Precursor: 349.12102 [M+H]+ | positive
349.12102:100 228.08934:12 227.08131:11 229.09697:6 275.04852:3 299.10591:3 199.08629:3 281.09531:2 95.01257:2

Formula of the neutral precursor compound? C17H20N2O4S
Can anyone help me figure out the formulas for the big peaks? 229.09697 C13H13N2O2+, 228.08934 C13H12N2O2+, 227.08131 C13H11N2O2+
Q: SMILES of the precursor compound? CC(C)CS(=O)(=O)Nc1ccc2c(c1)N(C(=O)c1ccco1)CC2
Instrument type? Orbitrap ID-X
CE: NCE 20
